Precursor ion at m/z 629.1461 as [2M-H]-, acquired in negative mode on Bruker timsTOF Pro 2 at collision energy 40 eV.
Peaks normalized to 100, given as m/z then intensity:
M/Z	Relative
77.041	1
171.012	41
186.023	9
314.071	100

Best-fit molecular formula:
C13H17NO6S
Fragment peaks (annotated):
314.071 C13H16NO6S-, 186.023 C7H8NO3S-, 171.012 C7H7O3S-
Functional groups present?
carboxylic acid; methoxy; sulfonamide; benzene ring
Annotated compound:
4-(2-methoxybenzenesulfonamido)oxane-4-carboxylic acid
Elucidated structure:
COc1ccccc1S(=O)(=O)NC1(C(=O)O)CCOCC1
